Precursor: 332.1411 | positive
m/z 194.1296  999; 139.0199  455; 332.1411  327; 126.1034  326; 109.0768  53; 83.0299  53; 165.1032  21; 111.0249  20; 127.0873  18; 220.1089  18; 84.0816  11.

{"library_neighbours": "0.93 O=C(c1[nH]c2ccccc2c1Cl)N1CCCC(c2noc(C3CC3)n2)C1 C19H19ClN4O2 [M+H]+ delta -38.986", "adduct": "[M+H]+", "formula": "C17H18FN3O3", "groups": "amide, phenol, benzene ring, piperidine, aryl fluoride", "smiles": "C1CC1c1nc(C2CCCN(C(=O)c3c(O)cccc3F)C2)no1", "instrument": "Bruker timsTOF Pro 2", "collision_energy": "20/40/60 eV combined", "ccs": "170.4"}
